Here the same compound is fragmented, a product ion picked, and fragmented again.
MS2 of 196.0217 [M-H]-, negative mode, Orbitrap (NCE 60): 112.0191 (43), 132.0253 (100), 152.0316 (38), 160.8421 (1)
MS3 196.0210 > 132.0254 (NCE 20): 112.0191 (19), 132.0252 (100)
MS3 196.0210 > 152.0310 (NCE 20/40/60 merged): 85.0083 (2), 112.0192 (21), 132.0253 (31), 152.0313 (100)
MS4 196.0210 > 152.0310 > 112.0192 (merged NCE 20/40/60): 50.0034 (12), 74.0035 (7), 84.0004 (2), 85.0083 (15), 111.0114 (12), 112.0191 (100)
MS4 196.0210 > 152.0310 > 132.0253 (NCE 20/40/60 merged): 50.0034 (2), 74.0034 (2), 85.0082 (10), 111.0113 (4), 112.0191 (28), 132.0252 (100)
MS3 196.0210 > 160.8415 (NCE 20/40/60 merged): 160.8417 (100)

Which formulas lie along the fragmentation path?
C9H4F2NO2- -(CHFO2)-> C8H3FN-
C9H4F2NO2- -(CO2)-> C8H4F2N- -(F2H2)-> C8H2N-
C9H4F2NO2- -(CO2)-> C8H4F2N- -(FH)-> C8H3FN-
formula: C9H5F2NO2
smiles: c1c(F)cc2[nH]c(C(=O)O)cc2c1F
name: 4,6-Difluoroindole-2-carboxylic acid
